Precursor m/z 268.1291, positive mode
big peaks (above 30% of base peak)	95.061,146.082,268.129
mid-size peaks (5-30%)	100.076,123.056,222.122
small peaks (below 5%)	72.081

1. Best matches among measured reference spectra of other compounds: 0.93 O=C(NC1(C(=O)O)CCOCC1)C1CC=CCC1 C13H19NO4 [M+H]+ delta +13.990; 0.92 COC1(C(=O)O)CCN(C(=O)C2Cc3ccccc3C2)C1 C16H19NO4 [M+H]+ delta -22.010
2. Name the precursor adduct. [M+H]+
3. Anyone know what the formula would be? C12H17N3O4
4. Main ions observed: 222.122 C11H16N3O2+, 146.082 C6H12NO3+, 123.056 C6H7N2O+, 100.076 C5H10NO+, 95.061 C5H7N2+
5. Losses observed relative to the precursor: CH2O2 (formic acid (or H2O + CO)) to 222.122
6. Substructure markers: 100.076 = methylene-morpholinium
7. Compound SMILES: O=C(Cc1cnn(C)c1)N1CC(C)OC(C(=O)O)C1
8. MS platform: Bruker timsTOF Pro 2
9. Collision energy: 20 eV
10. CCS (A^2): 160.2
